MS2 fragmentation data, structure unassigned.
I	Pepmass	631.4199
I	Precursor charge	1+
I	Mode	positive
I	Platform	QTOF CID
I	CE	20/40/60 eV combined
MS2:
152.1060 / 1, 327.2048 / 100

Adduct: [2M+Na]+
Neutral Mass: 304.2151
Formula: C18H28N2O2
Smiles: CCC(NC(=O)N1CCC(C)(CO)CC1)c1ccc(C)cc1
